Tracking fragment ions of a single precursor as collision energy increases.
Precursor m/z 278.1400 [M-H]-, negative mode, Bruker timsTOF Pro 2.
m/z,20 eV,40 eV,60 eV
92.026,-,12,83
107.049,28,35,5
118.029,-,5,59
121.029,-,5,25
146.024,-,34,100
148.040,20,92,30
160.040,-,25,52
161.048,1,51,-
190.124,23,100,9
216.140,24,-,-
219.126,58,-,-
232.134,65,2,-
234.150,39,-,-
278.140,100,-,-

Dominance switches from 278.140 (C15H20NO4-) to 146.024 (C8H4NO2-) across the collision energy range.
fragments: 234.150 C14H20NO2-; 232.134 C14H18NO2-; 219.126 C13H17NO2-; 216.140 C14H18NO-; 190.124 C12H16NO-; 161.048 C9H7NO2-; 160.040 C9H6NO2-; 148.040 C8H6NO2-
formula: C15H21NO4
smiles: COc1ccc(C(=O)N(CC(=O)O)CC(C)(C)C)cc1
